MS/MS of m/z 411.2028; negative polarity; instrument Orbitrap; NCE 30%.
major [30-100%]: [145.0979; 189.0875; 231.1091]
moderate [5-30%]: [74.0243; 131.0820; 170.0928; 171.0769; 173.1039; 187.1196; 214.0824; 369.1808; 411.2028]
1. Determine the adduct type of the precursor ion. [M-H]-
2. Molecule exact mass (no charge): 412.2111
3. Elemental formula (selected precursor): C22H27N4O4-
4. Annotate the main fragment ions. 231.1091 C8H15N4O4-; 173.1039 C6H13N4O2-; 145.0979 C6H13N2O2-
5. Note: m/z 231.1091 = C8H15N4O4-
6. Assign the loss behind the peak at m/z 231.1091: C14H12
7. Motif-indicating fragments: 74.0243 = glycinate
8. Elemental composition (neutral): C22H28N4O4
9. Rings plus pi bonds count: 11
10. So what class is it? Benzenoids > Benzene and substituted derivatives > Diphenylmethanes
11. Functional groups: carboxylic acid; amide; guanidine; benzene ring
12. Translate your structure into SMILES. NC(N)=NCCCC(NC(=O)COCC(c1ccccc1)c1ccccc1)C(=O)O
